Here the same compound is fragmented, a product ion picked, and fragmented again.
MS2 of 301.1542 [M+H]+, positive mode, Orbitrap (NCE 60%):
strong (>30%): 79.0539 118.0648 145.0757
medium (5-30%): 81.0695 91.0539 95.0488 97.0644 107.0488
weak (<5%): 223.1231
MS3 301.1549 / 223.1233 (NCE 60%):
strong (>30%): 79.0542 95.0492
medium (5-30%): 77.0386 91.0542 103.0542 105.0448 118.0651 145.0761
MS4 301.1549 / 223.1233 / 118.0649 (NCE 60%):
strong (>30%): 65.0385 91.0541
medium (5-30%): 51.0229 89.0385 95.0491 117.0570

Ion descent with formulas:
C17H21N2O3+, minus C2H6O3 gives C15H15N2+
formula: C17H20N2O3
smiles: C(=O)(O)C1(n2cc(-c3ccccc3)cn2)CCC(OC)CC1
